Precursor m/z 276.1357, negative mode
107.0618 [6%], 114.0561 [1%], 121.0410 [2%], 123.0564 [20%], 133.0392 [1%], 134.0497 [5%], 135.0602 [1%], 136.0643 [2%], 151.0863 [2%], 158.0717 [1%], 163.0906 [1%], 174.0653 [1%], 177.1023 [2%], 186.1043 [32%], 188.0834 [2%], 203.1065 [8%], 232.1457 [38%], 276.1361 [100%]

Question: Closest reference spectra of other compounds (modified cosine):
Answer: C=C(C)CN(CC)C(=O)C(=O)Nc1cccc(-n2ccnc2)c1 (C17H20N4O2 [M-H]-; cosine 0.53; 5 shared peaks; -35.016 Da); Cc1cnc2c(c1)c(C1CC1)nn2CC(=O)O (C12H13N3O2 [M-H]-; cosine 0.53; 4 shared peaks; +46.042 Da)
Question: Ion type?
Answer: [M-H]-
Question: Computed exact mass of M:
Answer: 277.1426
Question: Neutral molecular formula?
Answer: C14H19N3O3
Question: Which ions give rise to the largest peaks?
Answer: 232.1457 C13H18N3O-, 186.1043 C11H12N3-, 123.0564 C6H7N2O-
Question: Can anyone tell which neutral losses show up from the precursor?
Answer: CO2 (carbon dioxide) to 232.1457
Question: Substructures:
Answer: carboxylic acid, tertiary amine, pyrimidine
Question: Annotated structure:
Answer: CCOc1ncnc2c1CN(C(C(=O)O)C1CC1)CC2
Question: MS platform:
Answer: Bruker timsTOF Pro 2
Question: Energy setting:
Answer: 20 eV
Question: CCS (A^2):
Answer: 171.2
